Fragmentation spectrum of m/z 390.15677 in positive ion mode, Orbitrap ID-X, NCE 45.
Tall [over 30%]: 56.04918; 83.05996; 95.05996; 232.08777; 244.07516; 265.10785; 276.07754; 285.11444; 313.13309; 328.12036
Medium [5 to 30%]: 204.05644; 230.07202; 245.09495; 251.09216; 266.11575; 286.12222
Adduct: [M+H]+
Formula: C18H20FN5O4
Fragments: 285.11444 C15H14FN4O+; 276.07754 C13H11FN3O3+; 265.10785 C15H13N4O+; 83.05996 C4H7N2+; 56.04918 C3H6N+
Class: Organoheterocyclic compounds > Diazanaphthalenes > Naphthyridines
Groups: carboxylic acid; primary amine; pyridine; aryl fluoride
Smiles: C1(n2cc(C(=O)O)c(=O)c3cc(F)c(N4CC(=NOC)C(CN)C4)nc32)CC1
Name: Gemifloxacin
